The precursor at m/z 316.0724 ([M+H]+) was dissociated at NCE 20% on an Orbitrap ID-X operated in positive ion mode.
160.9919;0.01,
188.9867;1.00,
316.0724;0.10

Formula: C12H15Cl2N5O
Precursor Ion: C12H16Cl2N5O+
Fragments: 188.9867 C8H7Cl2O+
Smiles: c1(CNc2nnn(CCC)n2)cc(Cl)cc(Cl)c1OC
